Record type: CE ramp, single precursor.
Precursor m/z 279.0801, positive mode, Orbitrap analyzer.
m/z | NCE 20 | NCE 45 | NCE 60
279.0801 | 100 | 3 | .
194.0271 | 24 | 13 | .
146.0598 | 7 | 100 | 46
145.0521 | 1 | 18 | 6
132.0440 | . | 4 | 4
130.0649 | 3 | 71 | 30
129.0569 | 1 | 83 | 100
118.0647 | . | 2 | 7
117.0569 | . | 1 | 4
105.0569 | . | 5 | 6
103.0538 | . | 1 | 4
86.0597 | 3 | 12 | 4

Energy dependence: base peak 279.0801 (C13H15N2O3S+) at low CE -> 129.0569 (C9H7N+) at high CE.
Adduct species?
[M+H]+
Can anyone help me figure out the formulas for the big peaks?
194.0271 C9H8NO2S+, 130.0649 C9H8N+, 129.0569 C9H7N+, 86.0597 C4H8NO+
From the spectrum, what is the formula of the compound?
C13H14N2O3S
Proposed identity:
5-(morpholine-4-sulfonyl)isoquinoline
Predicted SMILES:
O=S(=O)(c1cccc2cnccc12)N1CCOCC1
